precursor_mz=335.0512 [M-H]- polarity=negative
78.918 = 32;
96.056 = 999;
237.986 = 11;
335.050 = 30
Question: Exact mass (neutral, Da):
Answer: 336.0586
Question: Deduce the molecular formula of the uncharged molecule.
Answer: C14H17BrN4O
Question: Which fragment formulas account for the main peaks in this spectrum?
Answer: 78.918 Br-
Question: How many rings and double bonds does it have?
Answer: 8
Question: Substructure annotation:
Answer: amide; benzene ring; aryl bromide
Question: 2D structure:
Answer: Cc1nc(C)n(C(C)CNC(=O)c2cccc(Br)c2)n1
Question: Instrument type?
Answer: Orbitrap ID-X
Question: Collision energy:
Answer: NCE 30
